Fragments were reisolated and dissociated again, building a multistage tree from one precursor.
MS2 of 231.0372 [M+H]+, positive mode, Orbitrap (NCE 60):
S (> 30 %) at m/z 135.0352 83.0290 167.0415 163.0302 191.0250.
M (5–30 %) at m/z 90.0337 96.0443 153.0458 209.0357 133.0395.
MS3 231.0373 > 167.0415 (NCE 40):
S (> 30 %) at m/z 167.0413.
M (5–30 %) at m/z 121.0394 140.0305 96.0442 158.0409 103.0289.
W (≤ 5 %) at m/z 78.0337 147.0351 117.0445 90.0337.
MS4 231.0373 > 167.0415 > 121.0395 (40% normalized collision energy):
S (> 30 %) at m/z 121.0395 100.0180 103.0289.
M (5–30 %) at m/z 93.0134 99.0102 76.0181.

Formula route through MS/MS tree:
C9H6F3N2O2+ -(CHFO2)-> C8H5F2N2+
Question: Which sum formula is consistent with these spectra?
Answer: C9H5F3N2O2
Question: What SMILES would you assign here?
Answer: O=C(O)c1c(C(F)(F)F)nc2ccccn12
